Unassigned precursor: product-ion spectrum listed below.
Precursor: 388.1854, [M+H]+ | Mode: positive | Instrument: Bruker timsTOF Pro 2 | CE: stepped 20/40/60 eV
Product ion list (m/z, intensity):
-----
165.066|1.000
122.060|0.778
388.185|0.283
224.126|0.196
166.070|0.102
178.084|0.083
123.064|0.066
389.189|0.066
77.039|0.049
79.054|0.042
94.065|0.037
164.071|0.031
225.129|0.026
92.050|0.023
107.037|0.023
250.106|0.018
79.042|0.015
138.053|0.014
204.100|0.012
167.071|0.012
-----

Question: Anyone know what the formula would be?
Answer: C18H24F3N3O3
Question: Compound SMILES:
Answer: c1ccc(CNC(=O)N2CCC(C(F)(F)F)C3(CCOCC3)C2)nc1OC
Question: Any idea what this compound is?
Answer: N-[(6-methoxypyridin-2-yl)methyl]-5-(trifluoromethyl)-9-oxa-2-azaspiro[5.5]undecane-2-carboxamide
